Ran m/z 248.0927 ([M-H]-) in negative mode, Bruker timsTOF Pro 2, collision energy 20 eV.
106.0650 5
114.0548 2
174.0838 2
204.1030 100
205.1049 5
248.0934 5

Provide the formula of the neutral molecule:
C13H15NO4
Which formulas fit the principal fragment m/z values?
204.1030 C12H14NO2-; 106.0650 C7H8N-
Proposed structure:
O=C(O)c1cc(NC(=O)C2CCOC2)ccc1C
Give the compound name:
2-methyl-5-(oxolane-3-amido)benzoic acid
